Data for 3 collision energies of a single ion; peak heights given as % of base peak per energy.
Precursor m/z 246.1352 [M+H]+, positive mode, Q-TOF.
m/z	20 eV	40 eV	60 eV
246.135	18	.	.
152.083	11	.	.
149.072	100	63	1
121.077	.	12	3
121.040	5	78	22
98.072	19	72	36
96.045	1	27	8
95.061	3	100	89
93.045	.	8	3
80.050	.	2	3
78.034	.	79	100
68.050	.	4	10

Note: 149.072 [C8H9N2O+] is the top peak at low CE, replaced by 78.034 [C5H4N+] once the energy is high.
{"formula": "C12H15N5O", "smiles": "c1(NC(=O)CCn2nc(C)nc2C)cccnc1", "name": "3-(3,5-dimethyl-1H-1,2,4-triazol-1-yl)-N-(pyridin-3-yl)propanamide"}
